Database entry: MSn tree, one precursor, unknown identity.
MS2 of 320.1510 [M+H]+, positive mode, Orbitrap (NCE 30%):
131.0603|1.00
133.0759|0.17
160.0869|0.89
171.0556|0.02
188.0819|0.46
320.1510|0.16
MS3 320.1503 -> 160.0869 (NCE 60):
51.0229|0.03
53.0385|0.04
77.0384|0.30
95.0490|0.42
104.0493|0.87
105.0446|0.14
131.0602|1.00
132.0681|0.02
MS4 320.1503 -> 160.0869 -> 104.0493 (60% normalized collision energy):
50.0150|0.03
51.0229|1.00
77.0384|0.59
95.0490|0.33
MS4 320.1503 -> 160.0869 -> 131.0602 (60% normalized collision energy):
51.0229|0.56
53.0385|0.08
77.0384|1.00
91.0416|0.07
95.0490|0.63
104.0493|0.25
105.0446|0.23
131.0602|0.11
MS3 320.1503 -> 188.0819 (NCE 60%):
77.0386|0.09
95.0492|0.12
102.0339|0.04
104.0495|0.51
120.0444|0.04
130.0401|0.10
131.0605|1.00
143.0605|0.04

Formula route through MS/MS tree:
C18H18N5O+ -(C9H8N2O)-> C9H10N3+ -(C2H4N2)-> C7H6N+
C18H18N5O+ -(C9H8N2O)-> C9H10N3+ -(CH3N)-> C8H7N2+
C18H18N5O+ -(C8H8N2)-> C10H10N3O+
FORMULA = C18H17N5O
SMILES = C(N)(=O)Cn1c(Cn2c(C)nc3ccccc32)nc2ccccc21
